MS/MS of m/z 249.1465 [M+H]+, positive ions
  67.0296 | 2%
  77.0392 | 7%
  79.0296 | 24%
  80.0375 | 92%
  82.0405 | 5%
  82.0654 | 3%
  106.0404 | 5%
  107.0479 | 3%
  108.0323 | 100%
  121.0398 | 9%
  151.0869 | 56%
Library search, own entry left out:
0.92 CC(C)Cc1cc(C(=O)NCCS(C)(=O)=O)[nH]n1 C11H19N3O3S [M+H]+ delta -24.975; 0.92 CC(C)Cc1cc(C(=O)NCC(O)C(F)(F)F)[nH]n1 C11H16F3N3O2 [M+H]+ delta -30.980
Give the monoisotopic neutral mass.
248.1386
Which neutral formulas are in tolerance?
C13H19F3O (+1.7 ppm), C11H16N6O (+2.7 ppm), C10H21ClN4O (-4.7 ppm), C6H16F4N6 (+7.9 ppm); 11 CHNOPSFCl formulas within 10 ppm
Assigned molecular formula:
C11H16N6O
Degree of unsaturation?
7
Which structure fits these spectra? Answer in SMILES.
CC(C)Cc1cc(C(=O)NCc2nnc[nH]2)[nH]n1
MS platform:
Bruker timsTOF Pro 2
Energy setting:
60 eV
CCS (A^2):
163.8
